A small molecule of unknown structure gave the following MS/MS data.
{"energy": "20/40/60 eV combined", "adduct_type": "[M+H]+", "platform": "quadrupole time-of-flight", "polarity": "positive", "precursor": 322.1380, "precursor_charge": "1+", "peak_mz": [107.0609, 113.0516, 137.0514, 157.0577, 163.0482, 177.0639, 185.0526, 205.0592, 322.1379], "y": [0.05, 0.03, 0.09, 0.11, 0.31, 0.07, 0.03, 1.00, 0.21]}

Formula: C13H18F3N3O3
Groups: carboxylic acid; amide; imidazole; trifluoromethyl
Smiles: OC(=O)C(CCC)NC(=O)CC(c1nccn1C)C(F)(F)F
Name: 2-[4,4,4-trifluoro-3-(1-methyl-1H-imidazol-2-yl)butanamido]pentanoic acid
